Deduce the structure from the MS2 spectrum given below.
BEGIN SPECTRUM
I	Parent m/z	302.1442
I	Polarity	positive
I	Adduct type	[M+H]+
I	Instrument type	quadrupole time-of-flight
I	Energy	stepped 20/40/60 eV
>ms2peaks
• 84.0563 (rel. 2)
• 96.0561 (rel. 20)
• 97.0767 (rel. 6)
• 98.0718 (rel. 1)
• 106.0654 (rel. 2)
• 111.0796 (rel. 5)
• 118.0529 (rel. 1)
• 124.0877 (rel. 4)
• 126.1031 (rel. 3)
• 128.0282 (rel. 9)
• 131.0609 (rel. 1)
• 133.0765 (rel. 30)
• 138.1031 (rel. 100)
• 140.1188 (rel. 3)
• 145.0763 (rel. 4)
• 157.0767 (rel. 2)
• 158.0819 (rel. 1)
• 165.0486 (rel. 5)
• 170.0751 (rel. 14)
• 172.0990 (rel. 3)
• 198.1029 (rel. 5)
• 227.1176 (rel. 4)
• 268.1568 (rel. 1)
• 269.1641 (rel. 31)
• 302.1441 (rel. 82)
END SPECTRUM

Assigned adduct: [M+H]+. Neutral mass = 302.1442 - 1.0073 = 301.1369 Da.
Got 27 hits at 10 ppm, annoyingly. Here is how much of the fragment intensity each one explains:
C12H20FN5OS -1.1 ppm, 82%
C15H19N5S +2.7 ppm, 98%
C12H23N5S2 -8.5 ppm, 80%
Best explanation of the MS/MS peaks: C15H19N5S (+2.7 ppm, RDBE 9).
Product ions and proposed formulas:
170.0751 C7H12N3S+, loss of C8H8N2
138.1031 C7H12N3+, loss of C8H8N2S
133.0765 C8H9N2+, loss of C7H11N3S
128.0282 C4H6N3S+, loss of C11H14N2
96.0561 C4H6N3+, loss of C11H14N2S
Fragments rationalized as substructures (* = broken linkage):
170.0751 *SCc1nnc(C)n1CCC
138.1031 *Cc1nnc(C)n1CCC
133.0765 *c1nc2cc(C)ccc2[nH]1
128.0282 *SCc1nnc(C)n1*
Everything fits CCCn1c(C)nnc1CSc1nc2cc(C)ccc2[nH]1, a C15H19N5S molecule.
